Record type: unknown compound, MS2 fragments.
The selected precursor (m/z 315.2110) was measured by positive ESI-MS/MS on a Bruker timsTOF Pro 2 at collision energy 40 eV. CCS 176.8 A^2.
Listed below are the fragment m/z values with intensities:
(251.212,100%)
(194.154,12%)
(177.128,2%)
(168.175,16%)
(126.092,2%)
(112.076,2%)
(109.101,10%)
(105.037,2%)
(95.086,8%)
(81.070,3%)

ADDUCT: [M+H]+
FORMULA: C16H30N2O2S
SMILES: CC(CS(C)=O)NC(=O)N1CCCC2(CCCCC2)CC1
